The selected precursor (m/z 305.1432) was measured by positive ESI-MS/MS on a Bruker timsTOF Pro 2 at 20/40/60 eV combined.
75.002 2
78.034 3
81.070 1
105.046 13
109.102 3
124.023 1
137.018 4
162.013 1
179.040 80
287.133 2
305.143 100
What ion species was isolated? [M+H]+. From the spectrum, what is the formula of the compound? C15H20N4OS. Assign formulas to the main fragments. 179.040 C7H7N4S+; 137.018 C6H5N2S+. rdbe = 8. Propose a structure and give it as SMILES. OCC1CCCCCC1Nc1nnc(-c2ccccn2)s1.
